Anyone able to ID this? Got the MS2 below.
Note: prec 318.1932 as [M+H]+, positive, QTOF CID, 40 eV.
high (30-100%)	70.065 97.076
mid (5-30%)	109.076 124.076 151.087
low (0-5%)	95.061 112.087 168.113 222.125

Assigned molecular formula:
C16H23N5O2
Which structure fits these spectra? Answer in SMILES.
CCc1nc(C2CCCN2C(=O)CCn2nc(C)cc2C)no1
State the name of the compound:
3-(3,5-dimethyl-1H-pyrazol-1-yl)-1-[2-(5-ethyl-1,2,4-oxadiazol-3-yl)pyrrolidin-1-yl]propan-1-one
